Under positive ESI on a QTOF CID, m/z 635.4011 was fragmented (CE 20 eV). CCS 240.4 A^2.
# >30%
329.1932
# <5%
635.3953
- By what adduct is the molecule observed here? [2M+Na]+
- Monoisotopic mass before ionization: 306.2056
- Formula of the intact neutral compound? C16H26N4O2
